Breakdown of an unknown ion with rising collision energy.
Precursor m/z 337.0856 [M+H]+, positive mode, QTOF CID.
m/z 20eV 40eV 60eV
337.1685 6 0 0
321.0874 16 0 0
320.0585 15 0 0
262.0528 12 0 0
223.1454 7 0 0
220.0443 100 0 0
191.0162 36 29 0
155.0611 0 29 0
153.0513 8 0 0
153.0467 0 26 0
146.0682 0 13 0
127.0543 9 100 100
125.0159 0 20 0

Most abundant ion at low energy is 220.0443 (C11H10NO2S+); at high energy it is 127.0543 (C10H7+).
formula	C15H16N2O5S
smiles	c1cccc2cc(S(=O)(=O)NCCC(=O)OCC(N)=O)ccc12
